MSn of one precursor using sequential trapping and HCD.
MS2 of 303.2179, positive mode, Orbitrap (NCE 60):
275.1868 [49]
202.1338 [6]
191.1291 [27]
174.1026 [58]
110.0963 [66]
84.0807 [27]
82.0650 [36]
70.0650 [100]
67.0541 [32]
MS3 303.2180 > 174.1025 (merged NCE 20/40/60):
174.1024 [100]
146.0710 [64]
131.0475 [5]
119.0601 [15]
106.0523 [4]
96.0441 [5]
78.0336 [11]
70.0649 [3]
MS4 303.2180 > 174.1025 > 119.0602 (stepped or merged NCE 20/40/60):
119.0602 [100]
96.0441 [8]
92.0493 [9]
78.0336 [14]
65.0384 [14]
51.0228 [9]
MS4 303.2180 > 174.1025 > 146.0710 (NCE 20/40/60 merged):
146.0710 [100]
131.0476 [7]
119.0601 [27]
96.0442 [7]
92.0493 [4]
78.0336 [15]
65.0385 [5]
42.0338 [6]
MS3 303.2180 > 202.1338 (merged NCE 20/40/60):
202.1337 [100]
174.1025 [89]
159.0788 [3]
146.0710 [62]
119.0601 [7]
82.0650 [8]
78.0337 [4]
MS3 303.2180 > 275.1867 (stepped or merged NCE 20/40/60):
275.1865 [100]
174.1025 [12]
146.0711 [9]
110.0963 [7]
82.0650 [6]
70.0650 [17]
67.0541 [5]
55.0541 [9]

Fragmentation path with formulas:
C17H27N4O+ -(C7H15NO)-> C10H12N3+ -(C3H5N)-> C7H7N2+
C17H27N4O+ -(C7H15NO)-> C10H12N3+ -(C2H4)-> C8H8N3+
C17H27N4O+ -(C5H11NO)-> C12H16N3+
C17H27N4O+ -(C2H4)-> C15H23N4O+
1. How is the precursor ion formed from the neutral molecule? [M+H]+
2. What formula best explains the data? C17H26N4O
3. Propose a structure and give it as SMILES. c1nc(NC2CCN(C3CCOCC3)C2)cc(C2CCC2)n1
4. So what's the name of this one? 6-cyclobutyl-N-[1-(oxan-4-yl)pyrrolidin-3-yl]pyrimidin-4-amine
